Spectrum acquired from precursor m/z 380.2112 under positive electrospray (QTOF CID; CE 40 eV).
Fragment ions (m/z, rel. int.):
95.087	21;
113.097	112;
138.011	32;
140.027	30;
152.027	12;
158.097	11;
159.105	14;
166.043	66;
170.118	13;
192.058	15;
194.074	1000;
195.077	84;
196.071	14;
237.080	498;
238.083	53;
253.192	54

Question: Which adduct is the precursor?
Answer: [M+H]+
Question: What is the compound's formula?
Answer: C20H30ClN3O2
Question: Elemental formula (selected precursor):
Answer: C20H31ClN3O2+
Question: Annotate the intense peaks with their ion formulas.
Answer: 237.080 C12H14ClN2O+; 194.074 C11H13ClN+; 113.097 C7H13O+
Question: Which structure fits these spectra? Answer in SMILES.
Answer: CN(CCC1CCOCC1)C(=O)NC1CCCN(c2ccccc2Cl)C1
